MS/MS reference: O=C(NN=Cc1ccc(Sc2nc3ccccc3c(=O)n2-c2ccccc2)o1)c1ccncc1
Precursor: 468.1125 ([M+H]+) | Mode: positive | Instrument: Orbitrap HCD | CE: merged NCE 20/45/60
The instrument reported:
Abundant (> 30 %) at m/z 78.0337 106.0287 221.0709 468.1125.
Less abundant (5–30 %) at m/z 51.0229 79.0416 82.0287 148.0505 155.0603 156.0443 183.0553 184.0394 186.0663 198.0549 211.0503 214.0611 253.0429 292.0664 319.0535 346.0642.
